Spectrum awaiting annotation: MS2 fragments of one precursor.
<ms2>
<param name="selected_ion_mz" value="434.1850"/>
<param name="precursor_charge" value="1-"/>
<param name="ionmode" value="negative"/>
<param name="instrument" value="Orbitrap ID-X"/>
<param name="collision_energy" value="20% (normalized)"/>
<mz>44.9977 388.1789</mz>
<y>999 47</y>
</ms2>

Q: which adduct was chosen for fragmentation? [M+HCOO]-. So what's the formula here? C21H28ClN3O2. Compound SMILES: O=C(Cc1cccc(Cl)c1)N1CCN(C(=O)C2CC23CCNCC3)CC1C.
